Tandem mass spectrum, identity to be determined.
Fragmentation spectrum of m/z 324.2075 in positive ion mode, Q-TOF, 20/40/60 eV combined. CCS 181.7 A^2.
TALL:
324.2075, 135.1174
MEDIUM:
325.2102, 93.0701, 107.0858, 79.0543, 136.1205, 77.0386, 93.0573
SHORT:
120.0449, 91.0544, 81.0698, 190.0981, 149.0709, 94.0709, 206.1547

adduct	[M+H]+
formula	C20H25N3O
smiles	N#CCCN(C(=O)Cc1cccnc1)C12CC3CC(CC(C3)C1)C2
